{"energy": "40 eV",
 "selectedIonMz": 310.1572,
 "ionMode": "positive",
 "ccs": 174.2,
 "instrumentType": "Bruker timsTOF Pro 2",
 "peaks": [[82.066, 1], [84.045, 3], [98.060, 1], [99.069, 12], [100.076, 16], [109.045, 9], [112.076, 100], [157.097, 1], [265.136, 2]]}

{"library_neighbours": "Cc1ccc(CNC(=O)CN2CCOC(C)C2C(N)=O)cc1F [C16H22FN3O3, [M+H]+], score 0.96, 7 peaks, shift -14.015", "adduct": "[M+H]+", "neutral_mass": "309.1489", "candidate_formulas": "C15H20FN3O3 (+3.4 ppm), C12H25Cl2N5 (+4.0 ppm), C10H20F5N3O2 (+7.6 ppm); 30 CHNOPSFCl formulas within 10 ppm", "formula": "C15H20FN3O3", "precursor_ion": "C15H21FN3O3+", "groups": "amide; tertiary amine; benzene ring; morpholine; aryl fluoride", "smiles": "C(N)(=O)C1C(C)OCCN1CC(=O)NCc1ccc(F)cc1", "name": "(2R,3S)-4-({[(4-fluorophenyl)methyl]carbamoyl}methyl)-2-methylmorpholine-3-carboxamide"}
